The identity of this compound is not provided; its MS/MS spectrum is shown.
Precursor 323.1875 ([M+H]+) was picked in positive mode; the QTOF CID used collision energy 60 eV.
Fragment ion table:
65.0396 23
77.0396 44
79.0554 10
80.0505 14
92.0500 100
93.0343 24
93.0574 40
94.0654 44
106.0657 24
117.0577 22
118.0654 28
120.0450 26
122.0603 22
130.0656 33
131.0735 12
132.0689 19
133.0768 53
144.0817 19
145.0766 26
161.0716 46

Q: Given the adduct [M+H]+, what is the neutral mass? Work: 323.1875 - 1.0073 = 322.1802 Da.
For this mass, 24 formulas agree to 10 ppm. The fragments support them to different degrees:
C16H23FN4O2 -0.9 ppm, 100%
C17H27N2O2P -2.5 ppm, 100%
C19H22N4O +2.7 ppm, 100%
Rather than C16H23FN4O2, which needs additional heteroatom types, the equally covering C19H22N4O is selected (+2.7 ppm, RDBE 11).
What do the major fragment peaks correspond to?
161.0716 C9H9N2O+, loss of C10H14N2
133.0768 C8H9N2+, loss of C11H14N2O
94.0654 C6H8N+, loss of C13H15N3O
92.0500 C6H6N+, loss of C13H17N3O
77.0396 C6H5+, loss of C13H18N4O
Confirmed: Cc1ncc(C(=O)N2CCC(Cc3ccncc3)C2)c(C2CC2)n1 (C19H22N4O).
The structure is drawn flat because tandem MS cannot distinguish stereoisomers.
